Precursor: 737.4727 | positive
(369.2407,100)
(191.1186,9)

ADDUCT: [2M+H]+
FORMULA: C20H28N6O
RDBE: 10
GROUPS: amide; pyrazole
SMILES: Cn1cc(C(=O)NCc2nnc(C3CC3)n2C2CC2)c(C2CCCCC2)n1
INSTRUMENT: Bruker timsTOF Pro 2
COLLISION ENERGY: 40 eV
CCS: 272.2
